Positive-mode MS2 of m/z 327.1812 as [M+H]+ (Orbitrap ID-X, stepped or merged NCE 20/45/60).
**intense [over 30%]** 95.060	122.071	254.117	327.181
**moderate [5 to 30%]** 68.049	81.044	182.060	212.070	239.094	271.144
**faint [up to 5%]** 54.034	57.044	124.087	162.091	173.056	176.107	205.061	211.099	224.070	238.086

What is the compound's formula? C18H22N4O2
Can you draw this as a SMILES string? c1(C(=O)N2CCCCc3c(OC)cccc32)cc(C)nc(NC)n1
